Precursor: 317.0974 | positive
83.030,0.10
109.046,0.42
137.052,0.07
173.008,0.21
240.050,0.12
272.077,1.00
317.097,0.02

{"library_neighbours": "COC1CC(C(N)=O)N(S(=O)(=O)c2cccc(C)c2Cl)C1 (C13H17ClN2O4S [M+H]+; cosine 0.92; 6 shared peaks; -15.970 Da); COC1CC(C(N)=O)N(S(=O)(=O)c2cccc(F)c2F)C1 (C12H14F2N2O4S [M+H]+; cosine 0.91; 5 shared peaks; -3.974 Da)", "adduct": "[M+H]+", "formula": "C13H17FN2O4S", "neutral_losses": "CH3NO (formamide (or NH3 + CO)) to 272.077", "diagnostic_ions": "109.046 = fluorobenzyl", "smiles": "COC1CC(C(N)=O)N(S(=O)(=O)c2cc(C)ccc2F)C1", "name": "(2S,4S)-1-(2-fluoro-5-methylbenzenesulfonyl)-4-methoxypyrrolidine-2-carboxamide", "instrument": "Bruker timsTOF Pro 2", "collision_energy": "20/40/60 eV combined", "ccs": "165.5"}
